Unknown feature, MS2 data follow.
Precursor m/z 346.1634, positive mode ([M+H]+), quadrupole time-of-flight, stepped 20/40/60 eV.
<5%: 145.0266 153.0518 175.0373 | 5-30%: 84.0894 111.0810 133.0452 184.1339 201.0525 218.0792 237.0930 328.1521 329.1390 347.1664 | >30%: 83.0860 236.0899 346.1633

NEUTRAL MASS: 345.1552
FRAGMENTS: 329.1390 C17H20F3O3+; 328.1521 C17H21F3NO2+; 236.0899 C10H13F3NO2+; 218.0792 C10H11F3NO+; 201.0525 C10H8F3O+; 184.1339 C10H18NO2+; 111.0810 C7H11O+; 83.0860 C6H11+
NEUTRAL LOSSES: H3N (ammonia) to 329.1390; H2O (water) to 328.1521
FORMULA: C17H22F3NO3
GROUPS: amide; alcohol; benzene ring; trifluoromethyl
SMILES: O=C(NCC(O)COc1ccc(C(F)(F)F)cc1)C1CCCCC1
